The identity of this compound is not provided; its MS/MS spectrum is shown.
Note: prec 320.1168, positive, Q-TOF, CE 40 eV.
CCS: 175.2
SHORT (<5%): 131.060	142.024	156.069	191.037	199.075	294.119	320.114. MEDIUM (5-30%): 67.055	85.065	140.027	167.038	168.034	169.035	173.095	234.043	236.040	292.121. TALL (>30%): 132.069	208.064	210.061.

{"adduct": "[M+H]+", "formula": "C16H18ClN3O2", "smiles": "Cc1cc(NC(=O)C2CCCCO2)n(-c2ccc(Cl)cc2)n1"}
